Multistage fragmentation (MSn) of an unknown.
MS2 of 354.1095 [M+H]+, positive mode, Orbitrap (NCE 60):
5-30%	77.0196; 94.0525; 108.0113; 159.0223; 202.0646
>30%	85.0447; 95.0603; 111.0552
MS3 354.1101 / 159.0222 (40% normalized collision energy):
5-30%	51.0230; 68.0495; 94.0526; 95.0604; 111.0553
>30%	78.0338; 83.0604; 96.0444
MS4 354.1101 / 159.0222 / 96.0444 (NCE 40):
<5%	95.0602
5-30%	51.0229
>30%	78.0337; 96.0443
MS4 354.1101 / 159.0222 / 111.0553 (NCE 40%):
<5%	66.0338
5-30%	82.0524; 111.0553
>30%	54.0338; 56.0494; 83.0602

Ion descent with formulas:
C13H19F3N3O3S+, minus C8H12F3NO gives C5H7N2O2S+, minus HNOS gives C5H6NO+
C13H19F3N3O3S+, minus C8H12F3NO gives C5H7N2O2S+, minus OS gives C5H7N2O+
Q: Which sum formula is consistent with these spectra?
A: C13H18F3N3O3S
Q: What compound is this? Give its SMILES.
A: CCC(CC(F)(F)F)C(=O)Nc1ccc(S(=O)(=O)N(C)C)cn1
